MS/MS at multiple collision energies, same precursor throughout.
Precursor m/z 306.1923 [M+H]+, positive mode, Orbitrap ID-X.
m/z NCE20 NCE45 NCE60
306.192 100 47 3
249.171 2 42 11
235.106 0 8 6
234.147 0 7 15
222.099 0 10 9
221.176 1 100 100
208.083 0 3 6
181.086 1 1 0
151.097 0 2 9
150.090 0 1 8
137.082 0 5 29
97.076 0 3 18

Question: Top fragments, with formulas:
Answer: 137.082 C6H9N4+
Question: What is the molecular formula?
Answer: C15H23N5O2
Question: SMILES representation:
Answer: C1CCN(CCCCC)c2nc3c(c(=O)n(C)c(=O)n3C)n21
